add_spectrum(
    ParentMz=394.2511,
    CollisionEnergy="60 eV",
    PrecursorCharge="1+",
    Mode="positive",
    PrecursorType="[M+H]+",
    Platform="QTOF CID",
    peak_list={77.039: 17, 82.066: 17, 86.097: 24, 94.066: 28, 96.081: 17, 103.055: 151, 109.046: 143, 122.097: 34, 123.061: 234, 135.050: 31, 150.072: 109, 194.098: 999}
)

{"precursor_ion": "C21H33FN3O3+", "diagnostic_ions": "109.046 = fluorobenzyl", "formula": "C21H32FN3O3", "smiles": "CC(C)N1CCC(O)(CNC(=O)C(c2ccccc2F)N2CCOCC2)CC1", "name": "2-(2-fluorophenyl)-N-{[4-hydroxy-1-(propan-2-yl)piperidin-4-yl]methyl}-2-(morpholin-4-yl)acetamide"}
